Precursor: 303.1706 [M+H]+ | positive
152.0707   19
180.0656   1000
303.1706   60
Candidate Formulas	C17H22N2O3 (+0.9 ppm), C14H26ClF3O (+3.0 ppm), C13H26F3O2P (+3.5 ppm); 12 CHNOPSFCl formulas within 5 ppm
Formula	C17H22N2O3
Precursor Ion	C17H23N2O3+
Fragments	180.0656 C9H10NO3+
Smiles	COc1cn(CC(=O)NCC2CC3C=CC2C3)c(C)cc1=O
Instrument	Orbitrap ID-X
Collision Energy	NCE 20%
